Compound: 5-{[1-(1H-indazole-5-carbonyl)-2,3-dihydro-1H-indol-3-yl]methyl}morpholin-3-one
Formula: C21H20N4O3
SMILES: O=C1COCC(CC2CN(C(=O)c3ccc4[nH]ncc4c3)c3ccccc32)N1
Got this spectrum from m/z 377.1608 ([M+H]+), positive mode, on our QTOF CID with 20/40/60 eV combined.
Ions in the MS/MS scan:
90.0346(6)
117.0453(18)
145.0409(100)
377.1619(4)
